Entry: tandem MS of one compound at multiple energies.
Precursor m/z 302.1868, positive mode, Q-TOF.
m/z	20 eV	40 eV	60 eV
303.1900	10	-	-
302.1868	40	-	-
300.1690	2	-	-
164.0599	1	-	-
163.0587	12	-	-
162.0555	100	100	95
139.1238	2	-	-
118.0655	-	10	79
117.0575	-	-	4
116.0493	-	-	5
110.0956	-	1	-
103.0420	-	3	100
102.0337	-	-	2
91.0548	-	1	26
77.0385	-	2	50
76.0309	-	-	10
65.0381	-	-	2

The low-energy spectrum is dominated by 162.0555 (C9H8NO2+), the high-energy spectrum by 103.0420 (C7H5N+).
adduct: [M+H]+
fragments: 162.0555 C9H8NO2+; 118.0655 C8H8N+; 103.0420 C7H5N+; 91.0548 C7H7+; 77.0385 C6H5+; 76.0309 C6H4+
formula: C17H23N3O2
smiles: CN1CCC2(CCN(Cc3ccc4c(c3)oc(=O)n4C)C2)C1
